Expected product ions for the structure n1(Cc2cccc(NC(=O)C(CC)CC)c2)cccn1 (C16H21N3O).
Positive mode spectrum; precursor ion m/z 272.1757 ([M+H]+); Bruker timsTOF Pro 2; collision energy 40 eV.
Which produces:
ProductMz | 106.065 | 91.054 | 105.070 | 79.054 | 204.139 | 119.086 | 134.061 | 108.081 | 176.144 | 117.070 | 71.085 | 77.039 | 97.065 | 131.086 | 69.070 | 93.070
Intensity | 100 | 29 | 19 | 18 | 18 | 17 | 17 | 15 | 14 | 13 | 11 | 10 | 10 | 8 | 6 | 5
label | C7H8N+ | C7H7+ | - | C6H7+ | C13H18NO+ | - | C8H8NO+ | C7H10N+ | C12H18N+ | - | C5H11+ | C6H5+ | C6H9O+ | - | C5H9+ | C7H9+
CCS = 163.8
